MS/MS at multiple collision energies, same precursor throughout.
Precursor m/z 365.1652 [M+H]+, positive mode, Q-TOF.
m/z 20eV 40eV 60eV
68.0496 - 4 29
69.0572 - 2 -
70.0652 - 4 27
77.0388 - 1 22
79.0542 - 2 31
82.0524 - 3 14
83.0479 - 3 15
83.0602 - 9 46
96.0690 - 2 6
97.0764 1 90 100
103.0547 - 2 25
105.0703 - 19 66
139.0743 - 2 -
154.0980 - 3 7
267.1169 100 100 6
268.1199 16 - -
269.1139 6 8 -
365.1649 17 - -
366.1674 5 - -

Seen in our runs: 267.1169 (C13H19N2O2S+) tops the low-energy scan, 97.0764 (C5H9N2+) tops the high-energy scan.
FORMULA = C17H24N4O3S
SMILES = CCc1nc(CN2CCN(S(=O)(=O)c3ccccc3CC)CC2)no1
